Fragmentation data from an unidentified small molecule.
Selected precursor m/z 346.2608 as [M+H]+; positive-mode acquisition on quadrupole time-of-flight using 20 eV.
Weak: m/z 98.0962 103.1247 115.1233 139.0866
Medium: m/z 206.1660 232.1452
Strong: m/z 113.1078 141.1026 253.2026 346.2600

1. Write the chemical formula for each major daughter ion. 253.2026 C13H25N4O+; 232.1452 C13H18N3O+; 206.1660 C12H20N3+; 141.1026 C7H13N2O+; 139.0866 C7H11N2O+; 113.1078 C6H13N2+
2. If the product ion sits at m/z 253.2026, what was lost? C6H7N
3. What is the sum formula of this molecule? C19H31N5O
4. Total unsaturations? 7
5. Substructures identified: tertiary amine; urea; pyridine; piperidine
6. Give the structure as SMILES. C1CC(NC(=O)NC2CCN(C)CC2)CCN1CCc1ccncc1
